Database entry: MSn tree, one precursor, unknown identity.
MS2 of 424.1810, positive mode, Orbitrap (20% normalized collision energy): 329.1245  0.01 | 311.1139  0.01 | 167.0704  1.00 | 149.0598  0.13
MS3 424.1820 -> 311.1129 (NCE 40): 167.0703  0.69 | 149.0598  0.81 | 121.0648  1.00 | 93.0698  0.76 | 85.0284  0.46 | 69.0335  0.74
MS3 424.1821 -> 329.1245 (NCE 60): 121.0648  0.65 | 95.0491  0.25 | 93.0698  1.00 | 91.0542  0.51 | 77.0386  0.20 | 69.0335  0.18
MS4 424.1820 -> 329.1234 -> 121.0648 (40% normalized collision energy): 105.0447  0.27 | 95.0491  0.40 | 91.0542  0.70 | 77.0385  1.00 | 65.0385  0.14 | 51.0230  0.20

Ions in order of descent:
C17H30NO11+ -(C2H11NO4)-> C15H19O7+
C17H30NO11+ -(C2H9NO3)-> C15H21O8+ -(C7H12O7)-> C8H9O+
Question: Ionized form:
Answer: [M+NH4]+
Question: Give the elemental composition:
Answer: C17H26O11
Question: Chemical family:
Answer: Terpene glycosides
Question: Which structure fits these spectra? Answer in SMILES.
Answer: CC(=O)OC1(C)CC(O)C2(O)C=COC(OC3OC(CO)C(O)C(O)C3O)C12
Question: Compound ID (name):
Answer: 8-O-Acetylharpagide
Question: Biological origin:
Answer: Ajuga decumbens, Ajuga reptans, Scrophularia scorodonia, Ajuga taiwanensis and 45 more
